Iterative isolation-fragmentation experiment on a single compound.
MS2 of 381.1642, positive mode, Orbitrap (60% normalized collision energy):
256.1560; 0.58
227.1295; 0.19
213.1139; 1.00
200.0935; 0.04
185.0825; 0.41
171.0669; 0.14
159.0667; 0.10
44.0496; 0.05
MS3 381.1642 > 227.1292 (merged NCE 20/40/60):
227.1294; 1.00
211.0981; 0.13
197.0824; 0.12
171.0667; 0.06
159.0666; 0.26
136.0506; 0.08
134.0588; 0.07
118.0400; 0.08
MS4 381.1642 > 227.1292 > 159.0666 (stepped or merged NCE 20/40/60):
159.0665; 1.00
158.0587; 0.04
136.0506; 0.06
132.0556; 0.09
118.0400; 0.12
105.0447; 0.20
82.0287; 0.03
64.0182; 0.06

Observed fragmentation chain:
C17H20F3N6O+ -(C4H5F3N2O)-> C13H15N4+ -(C5H8)-> C8H7N4+
{"adduct": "[M+H]+", "formula": "C17H19F3N6O", "name": "Upadacitinib", "smiles": "CCC1CN(C(=O)NCC(F)(F)F)CC1c1cnc2cnc3[nH]ccc3n12"}
